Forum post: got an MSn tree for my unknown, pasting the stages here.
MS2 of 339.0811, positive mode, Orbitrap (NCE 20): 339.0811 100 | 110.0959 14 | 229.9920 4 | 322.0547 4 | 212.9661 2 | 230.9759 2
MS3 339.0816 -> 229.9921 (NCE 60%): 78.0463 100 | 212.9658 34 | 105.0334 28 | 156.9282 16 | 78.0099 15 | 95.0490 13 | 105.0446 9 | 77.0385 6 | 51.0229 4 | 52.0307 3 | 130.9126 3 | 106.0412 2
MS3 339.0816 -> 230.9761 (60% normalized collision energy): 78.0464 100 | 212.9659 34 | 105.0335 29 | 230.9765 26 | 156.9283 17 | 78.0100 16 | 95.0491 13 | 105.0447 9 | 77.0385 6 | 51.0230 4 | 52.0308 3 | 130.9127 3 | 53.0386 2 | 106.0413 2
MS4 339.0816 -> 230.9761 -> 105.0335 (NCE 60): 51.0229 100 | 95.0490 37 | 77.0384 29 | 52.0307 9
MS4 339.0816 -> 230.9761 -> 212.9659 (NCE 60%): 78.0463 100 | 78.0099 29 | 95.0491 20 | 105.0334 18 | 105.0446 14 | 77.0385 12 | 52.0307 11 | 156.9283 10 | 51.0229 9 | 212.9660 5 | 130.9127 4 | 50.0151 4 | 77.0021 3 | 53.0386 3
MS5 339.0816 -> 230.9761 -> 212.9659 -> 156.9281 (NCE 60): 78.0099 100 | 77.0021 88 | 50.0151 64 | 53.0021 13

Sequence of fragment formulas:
C14H20BrN4O+ -(C7H11N)-> C7H9BrN3O+
1. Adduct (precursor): [M+H]+
2. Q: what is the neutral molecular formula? C14H19BrN4O
3. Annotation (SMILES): O=C(NC12CCCC1NCC2)c1nn2c(c1Br)CCC2
4. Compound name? 3-bromo-N-{octahydrocyclopenta[b]pyrrol-3a-yl}-4H,5H,6H-pyrrolo[1,2-b]pyrazole-2-carboxamide
